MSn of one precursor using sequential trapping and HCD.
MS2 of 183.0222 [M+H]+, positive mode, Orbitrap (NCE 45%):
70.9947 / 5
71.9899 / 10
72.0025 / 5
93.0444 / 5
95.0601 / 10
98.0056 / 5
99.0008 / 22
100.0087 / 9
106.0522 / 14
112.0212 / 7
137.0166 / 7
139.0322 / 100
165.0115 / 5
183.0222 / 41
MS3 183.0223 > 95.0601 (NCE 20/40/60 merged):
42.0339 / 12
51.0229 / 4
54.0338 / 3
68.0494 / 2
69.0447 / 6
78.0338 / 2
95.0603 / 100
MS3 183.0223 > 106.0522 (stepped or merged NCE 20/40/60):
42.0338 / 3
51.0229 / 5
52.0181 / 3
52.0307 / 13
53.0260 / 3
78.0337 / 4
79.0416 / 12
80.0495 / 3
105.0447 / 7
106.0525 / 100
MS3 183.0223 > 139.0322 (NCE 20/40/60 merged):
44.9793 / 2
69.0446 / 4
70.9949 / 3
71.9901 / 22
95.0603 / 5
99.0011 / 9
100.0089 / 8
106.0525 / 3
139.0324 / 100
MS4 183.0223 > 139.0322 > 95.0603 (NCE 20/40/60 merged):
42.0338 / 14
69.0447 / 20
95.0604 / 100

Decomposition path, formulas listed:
C7H7N2O2S+ -(CO2)-> C6H7N2S+ -(CS)-> C5H7N2+
{"formula": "C7H6N2O2S", "smiles": "Cc1csc2ncc(C(=O)O)n12"}
